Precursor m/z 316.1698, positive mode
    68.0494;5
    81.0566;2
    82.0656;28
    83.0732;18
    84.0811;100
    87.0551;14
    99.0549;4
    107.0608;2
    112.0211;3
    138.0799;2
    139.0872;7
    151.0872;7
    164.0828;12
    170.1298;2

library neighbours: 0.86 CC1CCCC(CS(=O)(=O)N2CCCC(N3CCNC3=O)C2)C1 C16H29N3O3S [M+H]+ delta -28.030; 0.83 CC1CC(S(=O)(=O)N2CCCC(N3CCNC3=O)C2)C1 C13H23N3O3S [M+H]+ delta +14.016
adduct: [M+H]+
candidate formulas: C14H25N3O3S (+2.7 ppm), C10H24F2N5O2P (-3.3 ppm), C17H21F4N (+4.8 ppm), C8H26N7O2PS (+6.0 ppm), C16H26ClNO3 (+7.6 ppm); 29 CHNOPSFCl formulas within 10 ppm
formula: C14H25N3O3S
fragments: 139.0872 C7H11N2O+, 87.0551 C3H7N2O+, 84.0811 C5H10N+, 83.0732 C5H9N+, 82.0656 C5H8N+
diagnostic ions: 84.0811 = tetrahydropyridinium (piperidine type)
groups: sulfonamide, urea, piperidine
smiles: CC(CS(=O)(=O)N1CCCC(N2CCNC2=O)C1)C1CC1
instrument: Bruker timsTOF Pro 2
collision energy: 60 eV
ccs: 172.1
